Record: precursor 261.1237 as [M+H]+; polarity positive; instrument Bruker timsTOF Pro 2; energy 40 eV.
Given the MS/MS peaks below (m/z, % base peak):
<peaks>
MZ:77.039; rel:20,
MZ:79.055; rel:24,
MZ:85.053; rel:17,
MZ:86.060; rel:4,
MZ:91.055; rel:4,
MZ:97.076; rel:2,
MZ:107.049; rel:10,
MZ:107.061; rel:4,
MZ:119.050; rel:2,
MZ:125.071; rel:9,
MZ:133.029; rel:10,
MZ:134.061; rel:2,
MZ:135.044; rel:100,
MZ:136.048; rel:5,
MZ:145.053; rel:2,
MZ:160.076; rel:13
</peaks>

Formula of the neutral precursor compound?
C14H16N2O3
What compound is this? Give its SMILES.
Cc1noc(C)c1N(C)Cc1ccccc1C(=O)O
